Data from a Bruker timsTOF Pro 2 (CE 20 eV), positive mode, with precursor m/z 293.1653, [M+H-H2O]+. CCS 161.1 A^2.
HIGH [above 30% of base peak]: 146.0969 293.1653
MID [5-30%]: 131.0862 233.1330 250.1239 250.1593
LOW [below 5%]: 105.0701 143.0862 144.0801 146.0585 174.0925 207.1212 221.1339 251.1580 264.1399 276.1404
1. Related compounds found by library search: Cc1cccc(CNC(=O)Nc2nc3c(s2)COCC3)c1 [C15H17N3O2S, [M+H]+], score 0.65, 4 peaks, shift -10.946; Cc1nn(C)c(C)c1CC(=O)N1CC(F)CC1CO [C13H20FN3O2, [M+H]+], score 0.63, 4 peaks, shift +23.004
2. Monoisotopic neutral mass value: 310.1681
3. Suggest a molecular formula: C19H22N2O2
4. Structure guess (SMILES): CC1Cc2ccccc2CN1C(=O)NCc1cccc(CO)c1
5. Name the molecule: N-{[3-(hydroxymethyl)phenyl]methyl}-3-methyl-1,2,3,4-tetrahydroisoquinoline-2-carboxamide
